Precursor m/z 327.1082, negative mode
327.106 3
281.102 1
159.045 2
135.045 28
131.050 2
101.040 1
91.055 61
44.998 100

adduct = [M+HCOO]-
neutral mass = 282.1103
candidate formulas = C8H11FN10O (-0.5 ppm), C8H19FN6S2 (+1.2 ppm), C14H18O6 (-1.2 ppm); 13 CHNOPSFCl formulas within 5 ppm
formula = C14H18O6
precursor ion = C15H19O8-
fragments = 135.045 C8H7O2-, 91.055 C7H7-, 44.998 CHO2-
class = Organooxygen compounds / Carbohydrates and carbohydrate conjugates
smiles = CC1OC(OC(=O)Cc2ccccc2)C(O)C(O)C1O
name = Phenylacetyl 6-deoxy-alpha-L-talopyranoside
reported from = Streptomyces griseoviridis
instrument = Orbitrap ID-X, MSn scans merged into one pseudo-MS2
collision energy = stepped or merged NCE 15/20/40/60
